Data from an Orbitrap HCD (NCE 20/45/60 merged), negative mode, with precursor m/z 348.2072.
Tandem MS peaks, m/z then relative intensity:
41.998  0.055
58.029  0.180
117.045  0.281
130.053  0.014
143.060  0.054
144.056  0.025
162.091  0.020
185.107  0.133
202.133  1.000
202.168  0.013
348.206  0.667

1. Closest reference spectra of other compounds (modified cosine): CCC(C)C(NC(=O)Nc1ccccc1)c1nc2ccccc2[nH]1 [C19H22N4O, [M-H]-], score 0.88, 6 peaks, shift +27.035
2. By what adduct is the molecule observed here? [M-H]-
3. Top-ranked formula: C22H27N3O
4. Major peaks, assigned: 202.133 C12H16N3-; 185.107 C12H13N2-; 143.060 C9H7N2-; 117.045 C7H5N2-; 58.029 C2H4NO-; 41.998 CNO-
5. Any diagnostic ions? 41.998 = cyanate
6. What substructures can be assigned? amide; benzene ring; imidazole
7. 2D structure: CC(C)CC(NC(=O)CCCc1ccccc1)c1nc2ccccc2[nH]1
